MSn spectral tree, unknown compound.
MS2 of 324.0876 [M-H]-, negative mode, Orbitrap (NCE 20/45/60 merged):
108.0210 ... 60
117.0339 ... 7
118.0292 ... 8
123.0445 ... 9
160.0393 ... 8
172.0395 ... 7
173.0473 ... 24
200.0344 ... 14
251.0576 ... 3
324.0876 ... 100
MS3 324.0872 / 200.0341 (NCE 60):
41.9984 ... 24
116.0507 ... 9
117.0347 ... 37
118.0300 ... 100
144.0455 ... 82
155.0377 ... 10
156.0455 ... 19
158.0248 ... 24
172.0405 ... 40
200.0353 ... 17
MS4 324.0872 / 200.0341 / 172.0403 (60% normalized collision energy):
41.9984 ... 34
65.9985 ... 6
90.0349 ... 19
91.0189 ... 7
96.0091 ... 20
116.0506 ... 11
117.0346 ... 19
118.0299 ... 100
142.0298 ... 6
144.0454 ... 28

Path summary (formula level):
C18H14NO5-, minus C7H8O2 gives C11H6NO3-, minus CO gives C10H6NO2-
- Formula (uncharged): C18H15NO5
- Report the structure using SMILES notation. COc1ccc(OCC(=O)Nc2cc(=O)oc3ccccc23)cc1
